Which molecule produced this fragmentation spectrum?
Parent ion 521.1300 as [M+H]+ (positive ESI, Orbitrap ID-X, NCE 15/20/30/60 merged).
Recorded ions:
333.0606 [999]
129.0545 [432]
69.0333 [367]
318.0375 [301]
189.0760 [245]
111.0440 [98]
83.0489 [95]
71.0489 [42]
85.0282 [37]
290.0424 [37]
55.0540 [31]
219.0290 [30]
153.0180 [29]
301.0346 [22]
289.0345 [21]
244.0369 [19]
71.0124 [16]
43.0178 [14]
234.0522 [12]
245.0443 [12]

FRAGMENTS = 333.0606 C16H13O8+; 318.0375 C15H10O8+; 189.0760 C8H13O5+; 129.0545 C6H9O3+; 69.0333 C4H5O+
FORMULA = C24H24O13
NP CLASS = Shikimates and Phenylpropanoids / Flavonoids
SMILES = COc1c(O)cc(-c2oc3cc(O)cc(O)c3c(=O)c2OC2OC(C)C(OC(C)=O)C(O)C2O)cc1O
